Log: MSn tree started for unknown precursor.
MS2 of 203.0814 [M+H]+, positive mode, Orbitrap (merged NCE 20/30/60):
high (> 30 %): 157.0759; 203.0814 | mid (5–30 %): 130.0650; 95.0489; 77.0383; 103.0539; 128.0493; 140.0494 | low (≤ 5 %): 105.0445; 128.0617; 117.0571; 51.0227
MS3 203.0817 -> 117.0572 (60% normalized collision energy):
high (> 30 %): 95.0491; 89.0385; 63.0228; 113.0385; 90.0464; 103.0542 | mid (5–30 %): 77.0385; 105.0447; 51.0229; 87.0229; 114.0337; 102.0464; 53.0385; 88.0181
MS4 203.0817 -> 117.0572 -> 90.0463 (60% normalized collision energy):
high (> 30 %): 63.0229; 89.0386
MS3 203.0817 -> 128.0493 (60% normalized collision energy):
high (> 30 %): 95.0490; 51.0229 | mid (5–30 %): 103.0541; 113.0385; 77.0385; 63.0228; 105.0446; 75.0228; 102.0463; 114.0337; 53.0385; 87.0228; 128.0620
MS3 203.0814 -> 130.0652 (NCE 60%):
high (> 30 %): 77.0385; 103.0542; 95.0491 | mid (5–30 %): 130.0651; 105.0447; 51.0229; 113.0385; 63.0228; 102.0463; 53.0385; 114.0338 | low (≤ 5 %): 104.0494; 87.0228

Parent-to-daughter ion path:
C11H11N2O2+ -(C2H5NO2)-> C9H6N+
FORMULA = C11H10N2O2
SMILES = n1(CC(=O)O)ccc(-c2ccccc2)n1
